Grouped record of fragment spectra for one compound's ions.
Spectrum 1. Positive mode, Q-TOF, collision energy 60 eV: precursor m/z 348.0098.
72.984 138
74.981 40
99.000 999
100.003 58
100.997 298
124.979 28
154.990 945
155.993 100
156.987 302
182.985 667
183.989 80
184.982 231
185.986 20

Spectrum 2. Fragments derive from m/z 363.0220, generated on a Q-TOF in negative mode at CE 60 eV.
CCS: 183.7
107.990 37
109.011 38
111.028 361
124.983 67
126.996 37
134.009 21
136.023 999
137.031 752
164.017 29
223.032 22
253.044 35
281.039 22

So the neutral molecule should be 364.0291 from 348.0098 as [M+H-NH3]+; 364.0293 from 363.0220 as [M-H]-.
formula	C16H13ClN2O4S
fragments	from the [M+H-NH3]+ precursor, 182.985 C8H4ClO3+, 154.990 C7H4ClO2+, 99.000 C5H4Cl+
smiles	NC(=O)c1c(NC(=O)c2cc(Cl)c3c(c2)OCO3)sc2c1CCC2
name	N-{3-carbamoyl-4H,5H,6H-cyclopenta[b]thiophen-2-yl}-7-chloro-1,3-dioxaindane-5-carboxamide
